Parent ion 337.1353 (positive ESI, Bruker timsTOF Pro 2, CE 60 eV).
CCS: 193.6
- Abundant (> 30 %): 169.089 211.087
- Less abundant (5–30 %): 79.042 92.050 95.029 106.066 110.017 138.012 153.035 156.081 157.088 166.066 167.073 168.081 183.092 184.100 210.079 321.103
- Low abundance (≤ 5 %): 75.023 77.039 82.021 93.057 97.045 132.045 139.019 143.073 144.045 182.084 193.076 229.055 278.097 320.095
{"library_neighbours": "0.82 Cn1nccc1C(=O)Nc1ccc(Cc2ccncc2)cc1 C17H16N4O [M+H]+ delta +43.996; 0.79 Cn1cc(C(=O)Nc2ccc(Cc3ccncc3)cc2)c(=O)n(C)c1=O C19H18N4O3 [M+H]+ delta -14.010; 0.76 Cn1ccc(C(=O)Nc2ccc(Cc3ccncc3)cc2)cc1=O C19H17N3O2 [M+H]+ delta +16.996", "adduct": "[M+H]+", "formula": "C20H17FN2O2", "fragments": "210.079 C13H10N2O+, 184.100 C12H12N2+, 166.066 C12H8N+, 153.035 C8H6FO2+, 110.017 C6H3FO+, 106.066 C7H8N+, 95.029 C6H4F+, 79.042 C5H5N+", "rdbe": "13", "smiles": "COc1ccc(F)cc1C(=O)Nc1ccc(Cc2ccncc2)cc1"}
